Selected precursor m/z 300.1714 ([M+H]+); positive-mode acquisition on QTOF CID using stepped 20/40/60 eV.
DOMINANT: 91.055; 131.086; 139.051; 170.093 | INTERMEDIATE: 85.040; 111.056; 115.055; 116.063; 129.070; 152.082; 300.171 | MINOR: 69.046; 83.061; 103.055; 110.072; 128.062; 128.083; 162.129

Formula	C17H21N3O2
Smiles	Cc1nnc(CCC(=O)N(C)C2CCc3ccccc3C2)o1
Name	N-methyl-3-(5-methyl-1,3,4-oxadiazol-2-yl)-N-(1,2,3,4-tetrahydronaphthalen-2-yl)propanamide
